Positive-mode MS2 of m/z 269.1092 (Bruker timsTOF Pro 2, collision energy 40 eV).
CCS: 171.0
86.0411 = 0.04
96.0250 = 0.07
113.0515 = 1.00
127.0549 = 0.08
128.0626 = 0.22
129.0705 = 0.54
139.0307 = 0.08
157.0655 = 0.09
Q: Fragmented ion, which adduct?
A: [M+H]+
Q: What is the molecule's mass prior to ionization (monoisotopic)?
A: 268.1012
Q: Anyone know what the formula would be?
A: C16H13FN2O
Q: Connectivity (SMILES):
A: C(=O)(Nc1cncc(F)c1)C1C2Cc3ccccc3C21
